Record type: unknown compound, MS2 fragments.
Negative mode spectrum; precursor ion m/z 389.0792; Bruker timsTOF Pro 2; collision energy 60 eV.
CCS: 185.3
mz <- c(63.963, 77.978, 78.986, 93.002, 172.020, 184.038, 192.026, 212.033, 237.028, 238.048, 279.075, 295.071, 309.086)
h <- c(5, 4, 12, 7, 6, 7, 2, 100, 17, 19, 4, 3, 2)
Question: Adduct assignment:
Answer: [M-H]-
Question: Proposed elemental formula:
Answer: C16H17F3N2O4S
Question: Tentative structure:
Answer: CC(C)(CS(C)(=O)=O)NC(=O)c1cc2ccc(C(F)(F)F)cc2[nH]c1=O
Question: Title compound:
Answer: N-(1-methanesulfonyl-2-methylpropan-2-yl)-2-oxo-7-(trifluoromethyl)-1,2-dihydroquinoline-3-carboxamide
